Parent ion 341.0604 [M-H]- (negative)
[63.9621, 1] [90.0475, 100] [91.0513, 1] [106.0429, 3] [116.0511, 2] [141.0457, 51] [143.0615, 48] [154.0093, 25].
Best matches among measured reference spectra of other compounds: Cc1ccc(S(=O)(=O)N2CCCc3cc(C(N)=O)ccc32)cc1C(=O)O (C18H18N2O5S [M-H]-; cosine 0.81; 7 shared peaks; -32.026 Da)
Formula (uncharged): C17H14N2O4S
Elemental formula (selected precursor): C17H13N2O4S-
Annotate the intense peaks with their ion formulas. 154.0093 C7H6O2S-; 143.0615 C9H7N2-; 141.0457 C9H5N2-; 90.0475 C7H6-
What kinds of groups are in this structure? carboxylic acid; aniline nitrogen; nitrile; sulfonamide; benzene ring
SMILES: Cc1cc(S(=O)(=O)N2CCc3ccc(C#N)cc32)ccc1C(=O)O
Instrument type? Bruker timsTOF Pro 2
Collision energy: 60 eV
Collision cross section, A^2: 179.4
